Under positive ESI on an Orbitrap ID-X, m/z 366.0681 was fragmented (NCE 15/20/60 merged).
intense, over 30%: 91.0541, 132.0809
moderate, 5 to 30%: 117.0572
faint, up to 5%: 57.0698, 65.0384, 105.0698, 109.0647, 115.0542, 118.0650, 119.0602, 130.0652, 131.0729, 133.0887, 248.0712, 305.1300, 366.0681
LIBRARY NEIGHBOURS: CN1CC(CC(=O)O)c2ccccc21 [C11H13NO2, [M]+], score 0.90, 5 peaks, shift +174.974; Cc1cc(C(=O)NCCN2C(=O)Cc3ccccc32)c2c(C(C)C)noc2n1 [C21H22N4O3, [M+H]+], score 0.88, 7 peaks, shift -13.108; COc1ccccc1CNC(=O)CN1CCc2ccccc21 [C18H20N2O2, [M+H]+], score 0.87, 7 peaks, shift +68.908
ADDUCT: [M+H]+
CANDIDATE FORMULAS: C11H13F2N5O5S (+0.8 ppm), C16H16ClN3O3S (+2.0 ppm), C14H18ClF2N3S2 (+2.6 ppm), C8H21Cl2N7OS2 (-4.9 ppm); 71 CHNOPSFCl formulas within 5 ppm
FORMULA: C16H16ClN3O3S
SMILES: CC1Cc2ccccc2N1NC(=O)c1ccc(Cl)c(S(N)(=O)=O)c1
NAME: Indapamide
